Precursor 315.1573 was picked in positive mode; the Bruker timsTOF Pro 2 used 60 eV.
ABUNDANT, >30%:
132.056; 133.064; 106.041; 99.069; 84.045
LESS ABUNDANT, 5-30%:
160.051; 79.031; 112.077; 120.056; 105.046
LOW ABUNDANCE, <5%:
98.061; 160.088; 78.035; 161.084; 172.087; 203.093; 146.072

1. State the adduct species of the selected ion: [M+H]+
2. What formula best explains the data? C15H18N6O2
3. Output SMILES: Cc1noc(C2C(C)OCCN2Cc2cn3cccnc3n2)n1
